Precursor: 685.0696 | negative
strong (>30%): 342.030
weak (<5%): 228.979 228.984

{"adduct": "[2M-H]-", "formula": "C15H15Cl2NO4", "smiles": "O=C(O)C1COCCN1C(=O)C1CC1c1cc(Cl)cc(Cl)c1", "instrument": "Bruker timsTOF Pro 2", "collision_energy": "20 eV", "ccs": "241.1"}
